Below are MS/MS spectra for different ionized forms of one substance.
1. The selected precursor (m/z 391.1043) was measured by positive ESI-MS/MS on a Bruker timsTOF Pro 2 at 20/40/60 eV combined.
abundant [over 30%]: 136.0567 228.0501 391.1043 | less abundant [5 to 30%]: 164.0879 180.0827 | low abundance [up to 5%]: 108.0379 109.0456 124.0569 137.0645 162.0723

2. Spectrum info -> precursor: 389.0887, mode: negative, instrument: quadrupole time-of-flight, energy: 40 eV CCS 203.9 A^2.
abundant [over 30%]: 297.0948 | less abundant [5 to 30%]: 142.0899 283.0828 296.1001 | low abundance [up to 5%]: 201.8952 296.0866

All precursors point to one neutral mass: 390.0970 from 391.1043 as [M+H]+, 390.0960 from 389.0887 as [M-H]-.
Formula: C18H16F2N4O2S
Fragments: from the [M-H]- precursor, 297.0948 C16H11F2N4-; 296.1001 C17H12F2N3-
Smiles: O=S1(=O)CCCN1c1ccc(CNc2ncnc3ccc(F)cc23)cc1F
